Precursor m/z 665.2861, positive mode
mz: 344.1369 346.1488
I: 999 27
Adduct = [2M+Na]+
Formula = C19H19N3O2
Fragments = 344.1369 C19H19N3NaO2+
Instrument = Bruker timsTOF Pro 2
Collision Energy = 20 eV
Ccs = 254.4
